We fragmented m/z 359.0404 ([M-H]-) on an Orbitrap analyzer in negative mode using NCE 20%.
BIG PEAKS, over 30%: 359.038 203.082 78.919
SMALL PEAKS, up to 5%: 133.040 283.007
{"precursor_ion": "C17H16BrN2O2-", "diagnostic_ions": "78.919 = bromide", "formula": "C17H17BrN2O2", "smiles": "CCCC(=O)Nc1cccc(NC(=O)c2ccccc2Br)c1"}
